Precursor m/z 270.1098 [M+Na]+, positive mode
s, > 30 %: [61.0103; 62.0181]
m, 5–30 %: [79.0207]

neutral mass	247.1208
candidate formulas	C12H19F2NS (-0.2 ppm), C14H17NO3 (-1.1 ppm), C9H18ClN5O (+2.4 ppm), C8H18N5O2P (+3.1 ppm), C9H17F4NO2 (+4.2 ppm); 6 CHNOPSFCl formulas within 5 ppm
formula	C14H17NO3
instrument	Orbitrap ID-X
collision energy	NCE 60%
